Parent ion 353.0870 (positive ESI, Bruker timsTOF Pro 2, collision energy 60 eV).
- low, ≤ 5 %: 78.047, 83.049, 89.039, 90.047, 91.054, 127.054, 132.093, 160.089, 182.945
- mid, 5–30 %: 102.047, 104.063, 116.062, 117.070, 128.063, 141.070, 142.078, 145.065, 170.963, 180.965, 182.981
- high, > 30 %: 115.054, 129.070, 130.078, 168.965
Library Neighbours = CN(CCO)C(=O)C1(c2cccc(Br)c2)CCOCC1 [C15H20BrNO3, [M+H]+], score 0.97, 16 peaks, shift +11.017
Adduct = [M+H]+
Neutral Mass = 352.0786
Formula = C16H21BrN2O2
Fragments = 182.981 C8H8Br+; 180.965 C8H6Br+; 168.965 C7H6Br+; 142.078 C11H10+; 141.070 C11H9+; 132.093 C10H12+; 130.078 C10H10+; 129.070 C10H9+
Rdbe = 7
Smiles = c1ccc(C2(C(=O)N3CCC(N)C3)CCOCC2)cc1Br
